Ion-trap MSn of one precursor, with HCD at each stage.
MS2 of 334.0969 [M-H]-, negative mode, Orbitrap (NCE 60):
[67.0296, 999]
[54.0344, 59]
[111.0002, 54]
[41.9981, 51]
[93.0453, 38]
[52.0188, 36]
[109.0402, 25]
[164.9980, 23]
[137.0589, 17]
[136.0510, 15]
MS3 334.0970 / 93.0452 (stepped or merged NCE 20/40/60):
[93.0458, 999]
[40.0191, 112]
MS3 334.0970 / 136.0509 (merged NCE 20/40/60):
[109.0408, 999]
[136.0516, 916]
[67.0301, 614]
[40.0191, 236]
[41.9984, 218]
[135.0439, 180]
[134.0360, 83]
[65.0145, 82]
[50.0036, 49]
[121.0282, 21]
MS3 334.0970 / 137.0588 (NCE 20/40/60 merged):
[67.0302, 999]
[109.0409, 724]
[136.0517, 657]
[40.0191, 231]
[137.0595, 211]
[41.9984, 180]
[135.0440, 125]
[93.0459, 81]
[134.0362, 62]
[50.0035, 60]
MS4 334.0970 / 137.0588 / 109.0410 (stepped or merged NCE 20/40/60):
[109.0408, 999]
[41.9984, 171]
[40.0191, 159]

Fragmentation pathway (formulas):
C16H17ClN3O3-, minus C11H12ClNO3 gives C5H5N2-
C16H17ClN3O3-, minus C10H11ClO2 gives C6H6N3O-
C16H17ClN3O3-, minus C10H10ClO2 gives C6H7N3O-, minus CH2N gives C5H5N2O-
Q: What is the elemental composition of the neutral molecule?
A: C16H18ClN3O3
Q: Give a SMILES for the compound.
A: CCC(NC(=O)C(C)n1cccn1)(C(=O)O)c1ccc(Cl)cc1
